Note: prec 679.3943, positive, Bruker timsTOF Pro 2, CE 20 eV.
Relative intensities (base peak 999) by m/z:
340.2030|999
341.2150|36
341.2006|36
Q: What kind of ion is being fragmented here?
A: [2M+H]+
Q: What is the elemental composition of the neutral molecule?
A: C20H25N3O2
